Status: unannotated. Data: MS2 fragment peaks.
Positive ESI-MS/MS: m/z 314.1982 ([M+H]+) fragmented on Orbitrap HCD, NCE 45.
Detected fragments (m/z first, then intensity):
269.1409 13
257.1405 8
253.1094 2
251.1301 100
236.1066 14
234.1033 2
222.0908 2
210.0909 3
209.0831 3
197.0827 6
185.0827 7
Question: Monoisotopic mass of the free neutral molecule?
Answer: 313.1903
Question: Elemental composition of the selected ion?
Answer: C17H24N5O+
Question: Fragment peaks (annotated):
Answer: 269.1409 C15H17N4O+, 257.1405 C14H17N4O+, 251.1301 C15H15N4+, 209.0831 C12H9N4+, 197.0827 C11H9N4+, 185.0827 C10H9N4+
Question: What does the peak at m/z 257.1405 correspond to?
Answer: C14H17N4O+
Question: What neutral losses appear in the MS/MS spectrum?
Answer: C2H7N (dimethylamine or ethylamine) to 269.1409
Question: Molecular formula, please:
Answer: C17H23N5O
Question: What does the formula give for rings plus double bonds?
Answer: 9
Question: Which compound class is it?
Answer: Organoheterocyclic compounds > Quinolines and derivatives > Imidazoquinolines
Question: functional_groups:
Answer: alcohol; secondary amine; benzene ring; pyridine; imidazole
Question: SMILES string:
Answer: CCNCc1nc2c(N)nc3ccccc3c2n1CC(C)(C)O
Question: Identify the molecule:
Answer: Gardiquimod
